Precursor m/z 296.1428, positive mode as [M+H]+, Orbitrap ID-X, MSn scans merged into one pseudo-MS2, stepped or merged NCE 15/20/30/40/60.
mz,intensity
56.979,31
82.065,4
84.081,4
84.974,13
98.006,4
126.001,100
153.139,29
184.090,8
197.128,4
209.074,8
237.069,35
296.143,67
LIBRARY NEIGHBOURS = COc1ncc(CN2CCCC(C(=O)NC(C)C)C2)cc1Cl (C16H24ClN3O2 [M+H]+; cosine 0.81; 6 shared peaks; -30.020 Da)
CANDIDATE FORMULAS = C14H21N3O2S (+0.3 ppm), C12H15F2N7 (-0.6 ppm), C14H18F5N (-1.4 ppm), C11H19F2N3O4 (+3.9 ppm), C9H16F3N7O (-4.5 ppm); 10 CHNOPSFCl formulas within 5 ppm
FORMULA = C14H21N3O2S
PRECURSOR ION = C14H22N3O2S+
FRAGMENTS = 237.069 C11H13N2O2S+, 209.074 C10H13N2OS+, 197.128 C10H17N2O2+, 153.139 C9H17N2+, 126.001 C5H4NOS+, 98.006 C4H4NS+, 84.081 C5H10N+, 82.065 C5H8N+
DIAGNOSTIC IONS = 84.081 = tetrahydropyridinium (piperidine type)
SMILES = CCCNC(=O)C1CCCN(C(=O)c2csnc2C)C1
